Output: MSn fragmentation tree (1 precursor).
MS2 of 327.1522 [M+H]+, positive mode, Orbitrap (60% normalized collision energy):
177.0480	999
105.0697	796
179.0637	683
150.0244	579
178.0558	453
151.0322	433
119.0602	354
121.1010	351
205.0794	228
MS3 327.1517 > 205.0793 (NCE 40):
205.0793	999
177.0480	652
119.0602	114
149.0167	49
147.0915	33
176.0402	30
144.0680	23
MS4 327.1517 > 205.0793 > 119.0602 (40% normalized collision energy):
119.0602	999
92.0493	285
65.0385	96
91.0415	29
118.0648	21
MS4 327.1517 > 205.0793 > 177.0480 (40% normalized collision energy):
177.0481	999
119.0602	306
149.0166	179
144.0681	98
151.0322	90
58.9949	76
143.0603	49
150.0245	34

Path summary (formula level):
C19H23N2OS+ -(C8H10O)-> C11H13N2S+ -(C4H6S)-> C7H7N2+
C19H23N2OS+ -(C8H10O)-> C11H13N2S+ -(C2H4)-> C9H9N2S+
Formula: C19H22N2OS
Smiles: CCn1c(SCCOc2ccc(C)c(C)c2)nc2ccccc21
